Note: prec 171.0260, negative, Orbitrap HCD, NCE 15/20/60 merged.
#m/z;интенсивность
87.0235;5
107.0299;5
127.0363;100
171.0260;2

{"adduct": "[M-H]-", "neutral_mass": "172.0336", "formula": "C8H6F2O2", "groups": "carboxylic acid, benzene ring, aryl fluoride", "smiles": "O=C(O)Cc1ccc(F)c(F)c1", "name": "3,4-Difluorophenylacetic acid"}
